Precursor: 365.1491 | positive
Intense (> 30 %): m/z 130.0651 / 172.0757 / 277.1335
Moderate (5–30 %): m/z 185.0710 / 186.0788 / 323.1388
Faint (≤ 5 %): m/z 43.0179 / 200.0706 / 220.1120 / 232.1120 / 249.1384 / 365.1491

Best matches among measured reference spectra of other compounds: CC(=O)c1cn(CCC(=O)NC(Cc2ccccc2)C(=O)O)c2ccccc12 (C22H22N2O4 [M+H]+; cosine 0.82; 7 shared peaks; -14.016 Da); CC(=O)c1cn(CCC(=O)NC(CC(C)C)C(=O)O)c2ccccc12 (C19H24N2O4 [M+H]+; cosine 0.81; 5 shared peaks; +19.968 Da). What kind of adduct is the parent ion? [M+H]+. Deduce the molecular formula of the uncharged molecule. C21H20N2O4. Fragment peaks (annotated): 277.1335 C18H17N2O+, 172.0757 C11H10NO+, 130.0651 C9H8N+. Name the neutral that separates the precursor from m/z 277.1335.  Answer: C3H4O3. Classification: Carboxylic acids and derivatives / Amino acids, peptides, and analogues. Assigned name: EiM08-11072. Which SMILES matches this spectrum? CC(=O)c1cn(CC(=O)NC(Cc2ccccc2)C(=O)O)c2ccccc12. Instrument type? Orbitrap ID-X. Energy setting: NCE 30.
